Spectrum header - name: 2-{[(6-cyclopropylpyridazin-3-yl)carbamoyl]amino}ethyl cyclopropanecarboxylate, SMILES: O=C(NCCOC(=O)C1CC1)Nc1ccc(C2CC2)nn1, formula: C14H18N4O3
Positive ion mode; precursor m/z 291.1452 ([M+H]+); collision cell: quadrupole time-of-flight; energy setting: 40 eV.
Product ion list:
HIGH [above 30% of base peak] at m/z 136.088 [C7H10N3+],162.067 [C8H8N3O+].
MID [5-30%] at m/z 92.050,109.076,119.061 [C7H7N2+],205.109 [C10H13N4O+].
LOW [below 5%] at m/z 69.034 [C4H5O+],94.065,110.072,113.060 [C6H9O2+],135.056,161.083 [C8H9N4+].
